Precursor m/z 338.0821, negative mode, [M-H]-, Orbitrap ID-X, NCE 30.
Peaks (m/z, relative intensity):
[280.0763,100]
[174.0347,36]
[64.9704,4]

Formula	C14H17N3O5S
Smiles	Cc1cnn(C)c1S(=O)(=O)NCc1cccc(OCC(=O)O)c1
